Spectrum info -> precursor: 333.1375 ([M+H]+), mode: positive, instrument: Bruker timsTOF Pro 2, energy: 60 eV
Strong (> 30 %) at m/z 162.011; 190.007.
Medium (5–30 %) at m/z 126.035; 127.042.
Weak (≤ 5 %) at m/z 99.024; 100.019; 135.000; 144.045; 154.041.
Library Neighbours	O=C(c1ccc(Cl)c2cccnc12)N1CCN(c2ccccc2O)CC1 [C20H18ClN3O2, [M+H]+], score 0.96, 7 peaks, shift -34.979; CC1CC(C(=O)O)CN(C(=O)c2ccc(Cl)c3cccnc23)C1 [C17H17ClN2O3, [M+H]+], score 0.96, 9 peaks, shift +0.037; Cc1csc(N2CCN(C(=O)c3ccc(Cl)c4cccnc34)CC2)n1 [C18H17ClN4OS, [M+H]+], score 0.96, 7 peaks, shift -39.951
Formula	C18H21ClN2O2
Rdbe	9
Smiles	CC(C)C1(CO)CCN(C(=O)c2ccc(Cl)c3cccnc23)C1
